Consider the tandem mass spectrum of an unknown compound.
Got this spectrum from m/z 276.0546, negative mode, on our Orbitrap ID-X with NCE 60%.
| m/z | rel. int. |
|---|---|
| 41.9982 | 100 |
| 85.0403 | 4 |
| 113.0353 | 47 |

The [M-H]- assignment implies a neutral mass of 276.0546 + 1.0073 = 277.0619 Da.
18 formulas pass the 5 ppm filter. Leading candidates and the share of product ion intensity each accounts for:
C13H12ClN3O2 +0.3 ppm, 100%
C12H12N3O3P +0.9 ppm, 100%
C8H9F2N5O4 -1.4 ppm, 100%
C11H8FN5O3 +2.7 ppm, 100%
No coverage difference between C13H12ClN3O2 and C12H12N3O3P was observed; formula = C13H12ClN3O2 (+0.3 ppm, RDBE 9).
Candidate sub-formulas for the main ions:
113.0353 C4H5N2O2-, loss of C9H6ClN
85.0403 C3H5N2O-, loss of C10H6ClNO
41.9982 CNO-, loss of C12H11ClN2O; cyanate
Fragment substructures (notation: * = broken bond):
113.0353 *C1NC(=O)N(C)C1=O
Which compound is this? Necrostatin 2, C13H12ClN3O2, SMILES CN1C(=O)NC(Cc2c[nH]c3c(Cl)cccc23)C1=O.
Without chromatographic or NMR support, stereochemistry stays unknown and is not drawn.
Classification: Organoheterocyclic compounds > Azolidines > Imidazolidines
